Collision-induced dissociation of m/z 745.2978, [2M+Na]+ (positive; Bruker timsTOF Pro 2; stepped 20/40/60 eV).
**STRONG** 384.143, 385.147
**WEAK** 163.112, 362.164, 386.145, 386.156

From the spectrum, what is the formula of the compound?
C20H19N5O2
What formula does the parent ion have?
C40H38N10NaO4+
Which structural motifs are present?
amide, benzene ring, pyridine, pyrazole
What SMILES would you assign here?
o1c(CC)nc2cc(NC(=O)c3cnn(-c4ccccn4)c3CC)ccc12
